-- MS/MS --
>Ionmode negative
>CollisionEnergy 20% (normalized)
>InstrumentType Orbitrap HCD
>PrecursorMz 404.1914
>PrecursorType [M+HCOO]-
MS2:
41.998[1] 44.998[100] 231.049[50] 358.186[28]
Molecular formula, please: C16H24F3N5O. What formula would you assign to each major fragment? 358.186 C16H23F3N5O-, 231.049 C8H6F3N4O-. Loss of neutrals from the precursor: CH2O2 (formic acid from the adduct) to 358.186. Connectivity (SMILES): CC1(C)CCCN(C(=O)NCCNc2nccc(C(F)(F)F)n2)CC1.
